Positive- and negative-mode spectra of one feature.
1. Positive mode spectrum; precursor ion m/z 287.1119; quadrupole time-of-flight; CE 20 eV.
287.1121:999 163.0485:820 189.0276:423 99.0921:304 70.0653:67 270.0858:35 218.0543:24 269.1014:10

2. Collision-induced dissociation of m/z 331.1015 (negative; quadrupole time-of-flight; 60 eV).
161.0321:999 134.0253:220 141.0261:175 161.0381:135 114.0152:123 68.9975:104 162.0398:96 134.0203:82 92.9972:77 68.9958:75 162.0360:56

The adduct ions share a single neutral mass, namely 286.1046 from 287.1119 as [M+H]+; 286.1033 from 331.1015 as [M+HCOO]-.
1. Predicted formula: C12H13F3N4O
2. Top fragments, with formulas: from the [M+H]+ precursor, 270.0858 C12H11F3N3O+; 189.0276 C7H4F3N2O+; 163.0485 C6H6F3N2+; 99.0921 C5H11N2+; 70.0653 C4H8N+
3. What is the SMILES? CC(C)(C#N)CNC(=O)Nc1cc(C(F)(F)F)ccn1
4. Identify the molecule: 3-(2-cyano-2,2-dimethylethyl)-1-[4-(trifluoromethyl)pyridin-2-yl]urea
